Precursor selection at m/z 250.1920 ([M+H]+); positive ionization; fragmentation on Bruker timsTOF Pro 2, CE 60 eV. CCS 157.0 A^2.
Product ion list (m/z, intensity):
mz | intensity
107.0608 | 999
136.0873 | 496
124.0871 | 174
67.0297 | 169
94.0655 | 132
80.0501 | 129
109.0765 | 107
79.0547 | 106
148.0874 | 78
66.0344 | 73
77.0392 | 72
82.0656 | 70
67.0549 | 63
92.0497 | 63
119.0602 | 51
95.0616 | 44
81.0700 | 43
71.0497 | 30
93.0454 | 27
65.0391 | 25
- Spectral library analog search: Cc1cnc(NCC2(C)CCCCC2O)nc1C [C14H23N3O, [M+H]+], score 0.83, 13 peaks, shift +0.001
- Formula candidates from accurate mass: C14H23N3O (+2.5 ppm), C12H28NO2P (-4.2 ppm), C13H28ClNO (-4.9 ppm), C7H20FN9 (+8.6 ppm); 5 CHNOPSFCl formulas within 10 ppm
- What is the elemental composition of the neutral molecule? C14H23N3O
- Determine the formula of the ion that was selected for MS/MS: C14H24N3O+
- Major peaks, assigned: 136.0873 C7H10N3+; 124.0871 C6H10N3+; 107.0608 C6H7N2+
- Proposed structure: Cc1cc(C)nc(NCCCC2CCCCO2)n1
